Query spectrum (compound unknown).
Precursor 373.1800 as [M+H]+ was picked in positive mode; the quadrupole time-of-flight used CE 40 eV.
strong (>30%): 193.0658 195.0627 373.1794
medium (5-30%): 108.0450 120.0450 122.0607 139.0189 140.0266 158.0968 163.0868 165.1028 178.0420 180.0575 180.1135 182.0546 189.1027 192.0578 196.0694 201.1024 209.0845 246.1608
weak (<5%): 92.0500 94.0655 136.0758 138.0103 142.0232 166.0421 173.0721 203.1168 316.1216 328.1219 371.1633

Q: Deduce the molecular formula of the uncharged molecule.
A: C20H25ClN4O
Q: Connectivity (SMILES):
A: CN(C)Cc1ccc(C(=O)NC2CCCN(c3ccccc3Cl)C2)cn1
